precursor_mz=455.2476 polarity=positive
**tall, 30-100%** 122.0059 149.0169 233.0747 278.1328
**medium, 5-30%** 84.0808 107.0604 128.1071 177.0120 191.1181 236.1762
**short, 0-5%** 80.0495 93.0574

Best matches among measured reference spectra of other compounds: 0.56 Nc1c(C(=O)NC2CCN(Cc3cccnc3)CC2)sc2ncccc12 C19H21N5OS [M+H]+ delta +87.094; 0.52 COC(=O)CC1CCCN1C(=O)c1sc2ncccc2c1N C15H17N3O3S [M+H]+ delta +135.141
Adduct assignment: [M+H]+
Possible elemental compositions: C25H40ClO3P (-0.1 ppm), C25H34N4O2S (+0.2 ppm), C18H34N10S2 (-1.3 ppm), C23H36FN2O4P (+1.4 ppm); 61 CHNOPSFCl formulas within 5 ppm
Write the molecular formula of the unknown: C25H34N4O2S
Key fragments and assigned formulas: 278.1328 C14H20N3OS+; 233.0747 C12H13N2OS+; 149.0169 C7H5N2S+
Any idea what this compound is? Tenovin-6
Compound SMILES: CN(C)CCCCC(=O)Nc1ccc(NC(=S)NC(=O)c2ccc(C(C)(C)C)cc2)cc1
Which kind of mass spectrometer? Orbitrap ID-X, MSn scans merged into one pseudo-MS2
CE: merged NCE 20/30/40/60
